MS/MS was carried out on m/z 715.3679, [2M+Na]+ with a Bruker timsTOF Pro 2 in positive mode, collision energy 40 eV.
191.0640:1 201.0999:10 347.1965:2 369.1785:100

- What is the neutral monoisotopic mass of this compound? 346.1893
- Elemental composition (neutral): C19H26N2O4
- Connectivity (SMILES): CC(C)NC(=O)c1ccc(NC(=O)CC2(C(=O)O)CCCCC2)cc1
